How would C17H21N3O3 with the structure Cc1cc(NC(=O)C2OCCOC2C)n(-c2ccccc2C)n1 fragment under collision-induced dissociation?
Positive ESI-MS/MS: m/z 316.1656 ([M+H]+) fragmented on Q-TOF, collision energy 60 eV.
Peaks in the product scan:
91.0548 21
106.0659 26
120.0815 62
130.0655 25
131.0732 17
132.0689 100
144.0808 22
145.0776 29
146.0837 21
147.0921 49
148.0892 21
188.1187 25
CCS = 173.4
